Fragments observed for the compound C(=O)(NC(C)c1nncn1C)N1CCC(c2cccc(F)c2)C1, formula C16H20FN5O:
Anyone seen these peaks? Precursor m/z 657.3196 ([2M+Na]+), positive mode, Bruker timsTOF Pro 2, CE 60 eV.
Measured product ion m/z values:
106.0659 5
153.0762 10 C6H9N4O+
153.0801 4
166.1070 6
175.0590 100 C6H8N4NaO+
Ion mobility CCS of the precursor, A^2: 251.3
